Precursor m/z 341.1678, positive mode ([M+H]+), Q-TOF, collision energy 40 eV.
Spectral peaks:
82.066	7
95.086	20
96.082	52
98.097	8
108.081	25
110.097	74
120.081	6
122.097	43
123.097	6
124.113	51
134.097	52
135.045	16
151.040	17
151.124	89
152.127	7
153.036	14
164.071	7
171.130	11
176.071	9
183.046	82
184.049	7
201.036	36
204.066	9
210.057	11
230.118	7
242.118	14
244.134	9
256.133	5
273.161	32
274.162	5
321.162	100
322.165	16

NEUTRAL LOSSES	FH (hydrogen fluoride) to 321.162
FORMULA	C17H22F2N2O3
GROUPS	amide, methoxy, secondary amine, benzene ring, piperidine, pyrrolidine
SMILES	COc1ccc(C(=O)N2CCC3(CCCNC3)C2)c(OC(F)F)c1
NAME	2-[2-(difluoromethoxy)-4-methoxybenzoyl]-2,7-diazaspiro[4.5]decane
